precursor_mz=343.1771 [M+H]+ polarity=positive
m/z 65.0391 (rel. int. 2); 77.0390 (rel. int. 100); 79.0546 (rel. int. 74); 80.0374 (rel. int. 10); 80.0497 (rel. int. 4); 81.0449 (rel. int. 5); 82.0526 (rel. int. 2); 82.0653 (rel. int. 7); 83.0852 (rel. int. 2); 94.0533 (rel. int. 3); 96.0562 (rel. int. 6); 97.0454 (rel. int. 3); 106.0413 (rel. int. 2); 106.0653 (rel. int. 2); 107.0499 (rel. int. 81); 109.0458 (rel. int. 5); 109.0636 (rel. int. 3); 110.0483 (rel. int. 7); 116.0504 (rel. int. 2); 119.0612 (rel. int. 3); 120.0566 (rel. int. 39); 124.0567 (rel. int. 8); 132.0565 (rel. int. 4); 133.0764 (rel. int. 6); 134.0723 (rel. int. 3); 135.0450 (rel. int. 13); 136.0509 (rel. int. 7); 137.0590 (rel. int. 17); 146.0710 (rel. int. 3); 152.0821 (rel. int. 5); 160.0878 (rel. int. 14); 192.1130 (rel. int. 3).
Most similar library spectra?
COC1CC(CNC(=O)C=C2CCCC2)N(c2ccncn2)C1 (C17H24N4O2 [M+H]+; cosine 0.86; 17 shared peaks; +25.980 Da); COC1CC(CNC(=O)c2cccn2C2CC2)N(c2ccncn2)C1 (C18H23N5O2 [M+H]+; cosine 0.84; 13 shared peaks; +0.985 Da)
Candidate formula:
C18H22N4O3
Fragment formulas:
107.0499 C7H7O+, 79.0546 C6H7+, 77.0390 C6H5+
Structure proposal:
COC1CC(CNC(=O)c2ccoc2C2CC2)N(c2ccncn2)C1
Which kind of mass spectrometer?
Bruker timsTOF Pro 2
CE:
60 eV
Collision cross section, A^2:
187.2
